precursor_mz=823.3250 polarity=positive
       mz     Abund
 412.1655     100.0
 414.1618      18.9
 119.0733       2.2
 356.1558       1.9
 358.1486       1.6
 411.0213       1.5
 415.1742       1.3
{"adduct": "[2M+H]+", "formula": "C20H22ClN7O", "smiles": "Cc1c(Cl)ccc2c1N(C(=O)C1CCN(c3ccc4nnnn4n3)CC1)CCC2", "instrument": "Bruker timsTOF Pro 2", "collision_energy": "20 eV", "ccs": "283.0"}
